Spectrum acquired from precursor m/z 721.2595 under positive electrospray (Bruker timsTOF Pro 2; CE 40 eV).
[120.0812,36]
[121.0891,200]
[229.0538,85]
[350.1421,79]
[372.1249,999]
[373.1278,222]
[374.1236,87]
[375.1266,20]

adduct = [2M+Na]+
neutral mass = 349.1348
formula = C18H23NO4S
precursor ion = C36H46N2NaO8S2+
smiles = CCOc1ccc(S(=O)(=O)N(CC)c2ccccc2)cc1OCC
